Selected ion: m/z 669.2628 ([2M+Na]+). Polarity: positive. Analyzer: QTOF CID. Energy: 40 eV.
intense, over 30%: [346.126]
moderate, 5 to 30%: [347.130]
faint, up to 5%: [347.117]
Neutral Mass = 323.1358
Formula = C15H16F3N5
Groups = pyrimidine; trifluoromethyl
Smiles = Cc1cc(N2CC3C4CCC(C4)C32)n2nc(C(F)(F)F)nc2n1
